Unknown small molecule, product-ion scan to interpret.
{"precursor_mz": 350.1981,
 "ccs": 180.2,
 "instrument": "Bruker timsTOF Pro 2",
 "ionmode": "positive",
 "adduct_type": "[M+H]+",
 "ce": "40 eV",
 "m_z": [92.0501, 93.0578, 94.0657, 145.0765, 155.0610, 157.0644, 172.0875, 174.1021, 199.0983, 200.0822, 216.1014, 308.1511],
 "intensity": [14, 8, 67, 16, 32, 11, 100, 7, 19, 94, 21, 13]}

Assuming [M+H]+, what neutral mass results? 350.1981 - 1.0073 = 349.1908 Da.
Q: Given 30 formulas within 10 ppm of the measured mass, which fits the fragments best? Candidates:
C20H23N5O +1.6 ppm, 100%
C17H24FN5O2 -1.7 ppm, 97%
C18H28N3O2P -3.1 ppm, 100%
C17H27N5OS -8.0 ppm, 97%
Tie-break: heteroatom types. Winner C20H23N5O (+1.6 ppm, RDBE 12); runner-up C18H28N3O2P needs more element kinds.
Consistent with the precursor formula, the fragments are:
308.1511 C17H18N5O+, loss of propene (C3H6)
216.1014 C11H12N4O+, loss of C9H12N
200.0822 C11H10N3O+, loss of C9H14N2
199.0983 C11H11N4+, loss of C9H13NO
172.0875 C10H10N3+, loss of C10H14N2O
155.0610 C10H7N2+, loss of C10H17N3O
145.0765 C9H9N2+, loss of C11H15N3O
94.0657 C6H8N+, loss of C14H16N4O
92.0501 C6H6N+, loss of C14H18N4O
Q: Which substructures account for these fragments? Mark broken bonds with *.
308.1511 *N(Cc1cccnc1)C(=O)c1cccc(Nc2cnn(C)c2)c1
216.1014 *N(*)C(=O)c1cccc(Nc2cnn(C)c2)c1
200.0822 *C(=O)c1cccc(Nc2cnn(C)c2)c1
172.0875 *c1cccc(Nc2cnn(C)c2)c1
So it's CC(C)N(Cc1cccnc1)C(=O)c1cccc(Nc2cnn(C)c2)c1, which fits C20H23N5O.
